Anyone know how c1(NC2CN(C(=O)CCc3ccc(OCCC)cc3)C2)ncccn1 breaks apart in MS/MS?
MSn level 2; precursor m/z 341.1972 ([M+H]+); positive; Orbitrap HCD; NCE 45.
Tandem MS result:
strong (>30%): 134.071 [C7H8N3+] 151.098 [C7H11N4+]
medium (5-30%): 56.049 [C3H6N+] 96.055 [C4H6N3+] 107.049 [C7H7O+] 108.055 [C5H6N3+] 149.096 [C10H13O+]
weak (<5%): 97.039 [C4H5N2O+] 106.040 [C5H4N3+] 122.071 [C6H8N3+] 152.082 341.196 [C19H25N4O2+]
